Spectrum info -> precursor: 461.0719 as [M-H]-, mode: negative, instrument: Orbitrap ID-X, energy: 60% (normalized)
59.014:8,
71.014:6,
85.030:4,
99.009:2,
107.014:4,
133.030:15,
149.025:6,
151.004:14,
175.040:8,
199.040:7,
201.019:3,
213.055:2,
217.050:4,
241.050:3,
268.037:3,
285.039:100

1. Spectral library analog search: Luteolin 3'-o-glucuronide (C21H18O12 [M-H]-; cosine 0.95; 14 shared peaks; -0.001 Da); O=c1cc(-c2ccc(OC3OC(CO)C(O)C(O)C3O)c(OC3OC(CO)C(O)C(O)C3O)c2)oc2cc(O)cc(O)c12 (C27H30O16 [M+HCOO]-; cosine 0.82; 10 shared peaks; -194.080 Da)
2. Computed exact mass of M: 462.0798
3. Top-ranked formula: C21H18O12
4. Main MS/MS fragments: 285.039 C15H9O6-; 151.004 C7H3O4-; 133.030 C8H5O2-
5. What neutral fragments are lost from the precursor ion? C6H8O6 (an anhydro-hexuronic acid) to 285.039
6. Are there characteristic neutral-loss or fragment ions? 151.004 = flavonoid A-ring RDA ion (1,3A-), 59.014 = acetate or sugar cross-ring ion
7. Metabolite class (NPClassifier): Shikimates and Phenylpropanoids > Flavonoids
8. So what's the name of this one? Luteolin-7-glucuronide
9. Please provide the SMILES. O=C(O)C1OC(Oc2cc(O)c3c(=O)cc(-c4ccc(O)c(O)c4)oc3c2)C(O)C(O)C1O
10. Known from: Cynara cardunculus, Sonchus arvensis, Tanacetum parthenium, among others
